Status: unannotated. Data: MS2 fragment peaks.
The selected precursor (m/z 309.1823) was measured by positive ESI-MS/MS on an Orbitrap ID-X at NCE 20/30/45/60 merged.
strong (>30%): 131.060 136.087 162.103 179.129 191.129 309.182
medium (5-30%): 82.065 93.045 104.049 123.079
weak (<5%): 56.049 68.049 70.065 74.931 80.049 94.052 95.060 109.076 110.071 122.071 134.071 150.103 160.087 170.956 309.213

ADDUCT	[M+H]+
FORMULA	C17H20N6
SMILES	N1(Cc2nc3ccccc3[nH]2)CCN(c2ccnc(C)n2)CC1
